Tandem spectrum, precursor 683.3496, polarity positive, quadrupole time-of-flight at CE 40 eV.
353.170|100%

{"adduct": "[2M+Na]+", "neutral_mass": "330.1804", "formula": "C16H22N6O2", "precursor_ion": "C32H44N12NaO4+", "fragments": "353.170 C16H22N6NaO2+"}
